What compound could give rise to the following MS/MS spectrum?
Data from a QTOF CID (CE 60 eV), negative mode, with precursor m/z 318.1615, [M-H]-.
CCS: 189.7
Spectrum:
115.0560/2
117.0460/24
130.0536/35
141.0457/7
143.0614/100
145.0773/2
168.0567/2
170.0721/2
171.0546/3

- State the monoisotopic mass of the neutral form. 319.1685
- What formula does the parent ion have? C20H20N3O-
- Chemical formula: C20H21N3O
- Groups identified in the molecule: amide, benzene ring, imidazole
- Translate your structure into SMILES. O=C(CCc1nc2ccccc2[nH]1)NCC1(c2ccccc2)CC1
